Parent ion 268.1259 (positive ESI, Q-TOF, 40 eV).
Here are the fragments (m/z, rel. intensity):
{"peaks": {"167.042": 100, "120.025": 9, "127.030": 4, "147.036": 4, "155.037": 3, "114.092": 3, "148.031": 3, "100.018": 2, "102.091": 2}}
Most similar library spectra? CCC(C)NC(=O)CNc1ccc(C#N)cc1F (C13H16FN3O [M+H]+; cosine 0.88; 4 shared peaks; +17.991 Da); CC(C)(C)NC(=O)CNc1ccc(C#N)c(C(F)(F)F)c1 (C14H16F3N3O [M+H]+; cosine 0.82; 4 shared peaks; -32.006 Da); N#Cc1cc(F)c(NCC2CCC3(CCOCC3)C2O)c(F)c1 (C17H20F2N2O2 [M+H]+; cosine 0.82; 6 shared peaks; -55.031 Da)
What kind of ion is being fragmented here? [M+H]+
Possible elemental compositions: C8H21N5OS2 (-0.5 ppm), C13H15F2N3O (+1.1 ppm), C12H20ClF2NO (-5.7 ppm), C9H22N3O2PS (+5.9 ppm); 14 CHNOPSFCl formulas within 10 ppm
Write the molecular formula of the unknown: C13H15F2N3O
Q: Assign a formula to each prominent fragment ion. 167.042 C8H5F2N2+; 120.025 C7H3FN+; 114.092 C6H12NO+
Annotated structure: CCCNC(=O)CCNc1c(F)cc(C#N)cc1F
